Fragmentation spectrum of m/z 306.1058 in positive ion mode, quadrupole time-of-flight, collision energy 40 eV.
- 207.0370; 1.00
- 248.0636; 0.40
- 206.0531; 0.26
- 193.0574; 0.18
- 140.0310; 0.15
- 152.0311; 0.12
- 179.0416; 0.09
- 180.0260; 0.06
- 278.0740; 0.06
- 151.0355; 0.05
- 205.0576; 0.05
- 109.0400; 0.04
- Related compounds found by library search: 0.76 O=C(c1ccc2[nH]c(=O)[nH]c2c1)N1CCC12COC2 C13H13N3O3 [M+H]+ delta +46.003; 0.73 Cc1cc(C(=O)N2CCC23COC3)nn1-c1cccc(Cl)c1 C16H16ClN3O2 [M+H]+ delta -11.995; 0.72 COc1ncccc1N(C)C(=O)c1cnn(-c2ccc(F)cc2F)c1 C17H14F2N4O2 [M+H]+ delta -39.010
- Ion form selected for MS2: [M+H]+
- What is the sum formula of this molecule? C15H13F2N3O2
- Product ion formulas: 278.0740 C13H10F2N3O2+, 248.0636 C12H8F2N3O+, 207.0370 C10H5F2N2O+, 206.0531 C10H6F2N3+, 179.0416 C9H5F2N2+
- Functional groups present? amide; benzene ring; pyrazole; aryl fluoride
- SMILES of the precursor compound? O=C(c1cnn(-c2ccc(F)cc2F)c1)N1CCC12COC2
